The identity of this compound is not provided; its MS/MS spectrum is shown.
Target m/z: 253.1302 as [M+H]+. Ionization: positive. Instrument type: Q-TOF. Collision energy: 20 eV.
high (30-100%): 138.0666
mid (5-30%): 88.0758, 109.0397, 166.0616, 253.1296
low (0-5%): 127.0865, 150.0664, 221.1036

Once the [M+H]+ adduct is accounted for, M = 253.1302 - 1.0073 = 252.1229 Da.
There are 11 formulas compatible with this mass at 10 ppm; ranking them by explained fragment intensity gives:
C11H16N4O3 +2.7 ppm, 100%
C9H21N2O4P -3.8 ppm, 93%
C10H21ClN2O3 -4.5 ppm, 92%
C9H13FN8 -7.1 ppm, 87%
On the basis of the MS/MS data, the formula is C11H16N4O3 (+2.7 ppm; 6 rings and double bonds).
Product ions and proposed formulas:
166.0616 C7H8N3O2+, loss of C4H9NO
150.0664 C7H8N3O+, loss of C4H9NO2
138.0666 C6H8N3O+, loss of C5H9NO2
109.0397 C5H5N2O+, loss of C6H12N2O2
88.0758 C4H10NO+, loss of C7H7N3O2
Spectrum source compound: COCCN1CN(C(=O)c2ccnn2C)CC1=O, C11H16N4O3.
